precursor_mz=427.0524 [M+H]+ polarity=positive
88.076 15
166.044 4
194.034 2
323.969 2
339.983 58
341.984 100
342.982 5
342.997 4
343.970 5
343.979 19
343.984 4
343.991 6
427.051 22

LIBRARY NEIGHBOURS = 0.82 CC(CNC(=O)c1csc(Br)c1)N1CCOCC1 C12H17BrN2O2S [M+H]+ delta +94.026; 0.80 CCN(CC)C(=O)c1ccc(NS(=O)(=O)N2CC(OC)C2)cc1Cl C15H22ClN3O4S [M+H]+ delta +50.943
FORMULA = C17H20BrClN4O2
FRAGMENTS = 339.983 C13H12BrClN3O+, 88.076 C4H10NO+
GROUPS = amide; tertiary amine; benzene ring; morpholine; pyrazole; aryl chloride; aryl bromide
SMILES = O=C(Cn1cc(Br)cn1)NCC(c1ccc(Cl)cc1)N1CCOCC1
NAME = 2-(4-bromo-1H-pyrazol-1-yl)-N-[2-(4-chlorophenyl)-2-(morpholin-4-yl)ethyl]acetamide
INSTRUMENT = Bruker timsTOF Pro 2
COLLISION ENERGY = 20 eV
CCS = 193.3
